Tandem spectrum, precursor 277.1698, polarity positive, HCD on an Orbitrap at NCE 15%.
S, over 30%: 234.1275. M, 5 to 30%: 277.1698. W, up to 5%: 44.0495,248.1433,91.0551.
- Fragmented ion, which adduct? [M+H]+
- Theoretical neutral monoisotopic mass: 276.1626
- Possible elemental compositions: C11H21F5N2 (+0.1 ppm), C19H20N2 (-0.5 ppm), C9H18F2N8 (+1.0 ppm); 6 CHNOPSFCl formulas within 5 ppm
- What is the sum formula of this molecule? C19H20N2
- Which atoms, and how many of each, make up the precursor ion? C19H21N2+
- What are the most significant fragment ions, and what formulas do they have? 234.1275 C17H16N+
- Functional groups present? tertiary amine, benzene ring, indole
- What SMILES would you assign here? CN1CCc2c(c3ccccc3n2Cc2ccccc2)C1
- Proposed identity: Mebhydrolin
